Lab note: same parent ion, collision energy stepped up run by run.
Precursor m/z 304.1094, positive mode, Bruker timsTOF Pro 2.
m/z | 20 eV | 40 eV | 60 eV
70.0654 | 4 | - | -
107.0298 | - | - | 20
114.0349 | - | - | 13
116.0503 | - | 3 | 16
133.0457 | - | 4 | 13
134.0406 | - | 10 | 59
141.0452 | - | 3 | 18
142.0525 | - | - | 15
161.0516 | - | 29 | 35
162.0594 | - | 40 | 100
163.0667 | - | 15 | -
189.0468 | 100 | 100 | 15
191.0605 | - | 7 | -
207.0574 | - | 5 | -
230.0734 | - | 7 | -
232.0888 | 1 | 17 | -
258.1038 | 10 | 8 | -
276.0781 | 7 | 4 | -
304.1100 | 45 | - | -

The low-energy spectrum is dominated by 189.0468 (C10H6FN2O+), the high-energy spectrum by 162.0594 (C9H7FN2+).
{"adduct": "[M+H]+", "fragments": "232.0888 C12H11FN3O+; 189.0468 C10H6FN2O+; 163.0667 C9H8FN2+; 162.0594 C9H7FN2+; 161.0516 C9H6FN2+; 142.0525 C9H6N2+; 141.0452 C9H5N2+; 107.0298 C7H4F+", "formula": "C15H14FN3O3", "smiles": "O=C(NC1(C(=O)O)CCC1)c1ccc(-n2cccn2)c(F)c1"}
